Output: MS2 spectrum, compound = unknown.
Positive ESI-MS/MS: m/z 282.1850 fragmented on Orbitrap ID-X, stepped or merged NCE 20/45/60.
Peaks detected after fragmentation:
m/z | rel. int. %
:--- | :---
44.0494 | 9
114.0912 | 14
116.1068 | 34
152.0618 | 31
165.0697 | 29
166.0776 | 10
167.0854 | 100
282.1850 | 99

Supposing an [M+H]+ ion, M works out to 282.1850 - 1.0073 = 281.1777 Da.
The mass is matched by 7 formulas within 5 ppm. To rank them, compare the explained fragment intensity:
C19H23NO -0.9 ppm, 100%
C12H20FN7 +4.6 ppm, 79%
C9H21F2N7O +0.6 ppm, 38%
C11H27N3O3S +1.5 ppm, 25%
No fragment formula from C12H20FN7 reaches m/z 116.1068, yet C19H23NO explains it as C6H14NO+.
In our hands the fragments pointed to C19H23NO: -0.9 ppm, RDBE 9.
Diagnostic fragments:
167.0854 C13H11+, loss of C6H13NO
166.0776 C13H10+, loss of C6H14NO
165.0697 C13H9+, loss of C6H15NO
116.1068 C6H14NO+, loss of C13H10
114.0912 C6H12NO+, loss of C13H12
44.0494 C2H6N+, loss of C17H18O
Structural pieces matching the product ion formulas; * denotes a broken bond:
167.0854 *C(c1ccccc1)c1ccccc1
166.0776 *C(c1ccccc1)c1ccccc1
165.0697 *C(c1ccccc1)c1ccccc1
116.1068 *OC1CCN(C)CC1
Classification: Benzene and substituted derivatives / Diphenylmethanes
Identity: diphenylpyraline, C19H23NO, structure CN1CCC(OC(c2ccccc2)c2ccccc2)CC1.
